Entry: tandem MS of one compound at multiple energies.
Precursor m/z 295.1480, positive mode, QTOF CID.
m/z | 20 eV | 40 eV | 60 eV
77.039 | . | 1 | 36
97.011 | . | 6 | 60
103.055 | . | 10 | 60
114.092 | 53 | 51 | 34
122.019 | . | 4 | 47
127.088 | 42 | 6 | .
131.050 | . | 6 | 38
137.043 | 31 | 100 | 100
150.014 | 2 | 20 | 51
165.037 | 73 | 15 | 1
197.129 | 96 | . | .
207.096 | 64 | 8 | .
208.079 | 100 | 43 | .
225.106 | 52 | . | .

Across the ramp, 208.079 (C11H14NOS+) is the base peak at the low end and 137.043 (C8H9S+) at the high end.
Q: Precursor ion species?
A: [M+H]+
Q: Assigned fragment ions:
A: 225.106 C11H17N2OS+; 208.079 C11H14NOS+; 207.096 C11H15N2S+; 197.129 C10H17N2O2+; 165.037 C9H9OS+; 150.014 C8H6OS+; 137.043 C8H9S+; 127.088 C6H11N2O+
Q: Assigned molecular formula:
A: C15H22N2O2S
Q: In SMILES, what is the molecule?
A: Cc1ccc(C2CC2C(=O)NCCNC(=O)C(C)C)s1
